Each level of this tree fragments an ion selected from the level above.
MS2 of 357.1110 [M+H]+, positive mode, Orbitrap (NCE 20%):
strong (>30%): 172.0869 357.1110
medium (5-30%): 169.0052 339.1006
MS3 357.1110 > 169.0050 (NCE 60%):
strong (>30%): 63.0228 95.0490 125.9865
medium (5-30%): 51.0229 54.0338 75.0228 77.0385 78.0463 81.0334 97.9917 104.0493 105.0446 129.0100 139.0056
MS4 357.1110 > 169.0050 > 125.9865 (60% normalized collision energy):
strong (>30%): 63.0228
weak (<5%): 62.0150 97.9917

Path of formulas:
C18H18ClN4O2+ -(C10H12N4)-> C8H6ClO2+ -(C2H3O)-> C6H3ClO+
- Assigned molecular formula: C18H17ClN4O2
- SMILES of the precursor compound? COc1cc(Cl)cc(C(=O)NCCc2nc(-c3ccccc3)n[nH]2)c1
